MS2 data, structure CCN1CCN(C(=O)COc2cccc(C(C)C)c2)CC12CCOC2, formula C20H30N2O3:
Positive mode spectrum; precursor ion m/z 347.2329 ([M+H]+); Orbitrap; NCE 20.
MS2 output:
83.0487 (77, C5H7O+), 248.1646 (18, C15H22NO2+), 269.1860 (11), 302.1744 (5, C18H24NO3+), 347.2328 (100, C20H31N2O3+)
